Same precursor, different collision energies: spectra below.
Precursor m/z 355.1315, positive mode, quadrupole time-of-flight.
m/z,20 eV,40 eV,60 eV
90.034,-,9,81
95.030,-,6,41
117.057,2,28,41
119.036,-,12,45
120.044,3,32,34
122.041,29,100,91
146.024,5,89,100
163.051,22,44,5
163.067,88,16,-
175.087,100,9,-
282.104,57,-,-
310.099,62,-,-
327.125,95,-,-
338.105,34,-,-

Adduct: [M+H]+
Formula: C17H15FN6O2
Name: 4-{2-[5-(4-fluorophenyl)-2H-1,2,3,4-tetrazol-2-yl]propanamido}benzamide
Smiles: n1c(-c2ccc(F)cc2)nnn1C(C)C(=O)Nc1ccc(C(N)=O)cc1
